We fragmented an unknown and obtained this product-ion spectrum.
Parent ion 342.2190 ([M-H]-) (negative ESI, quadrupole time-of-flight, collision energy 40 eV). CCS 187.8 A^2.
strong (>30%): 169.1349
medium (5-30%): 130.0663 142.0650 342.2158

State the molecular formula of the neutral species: C20H29N3O2
Output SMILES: CC(=O)Nc1cccc2c1CCN(C(=O)C(C)N1CCCCCC1)C2
